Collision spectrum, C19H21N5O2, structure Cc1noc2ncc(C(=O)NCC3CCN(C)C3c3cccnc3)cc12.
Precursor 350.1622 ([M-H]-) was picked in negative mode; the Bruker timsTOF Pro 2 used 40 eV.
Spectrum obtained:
intense (over 30%): 118.018, 320.115 [C17H14N5O2-], 309.136 [C17H17N4O2-], 133.041 [C7H5N2O-], 174.031 [C8H4N3O2-], 175.051 [C9H7N2O2-]. moderate (5 to 30%): 119.025 [C6H3N2O-], 135.021, 92.048, 162.034, 91.029 [C5H3N2-], 117.043.
Ion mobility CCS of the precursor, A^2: 192.8
